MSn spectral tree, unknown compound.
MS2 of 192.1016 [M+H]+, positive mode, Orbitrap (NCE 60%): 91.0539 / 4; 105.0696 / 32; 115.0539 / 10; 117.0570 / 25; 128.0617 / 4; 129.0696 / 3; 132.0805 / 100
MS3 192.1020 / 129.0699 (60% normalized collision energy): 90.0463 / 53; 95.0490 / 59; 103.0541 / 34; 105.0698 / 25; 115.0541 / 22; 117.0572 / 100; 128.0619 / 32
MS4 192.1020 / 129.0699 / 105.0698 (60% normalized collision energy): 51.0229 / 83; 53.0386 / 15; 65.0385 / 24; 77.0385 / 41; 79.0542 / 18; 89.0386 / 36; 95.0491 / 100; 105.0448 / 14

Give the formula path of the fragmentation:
C11H14NO2+, minus CH5NO2 gives C10H9+, minus C2 gives C8H9+
1. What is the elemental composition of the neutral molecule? C11H13NO2
2. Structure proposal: C1(CC(=O)O)NCCc2ccccc21
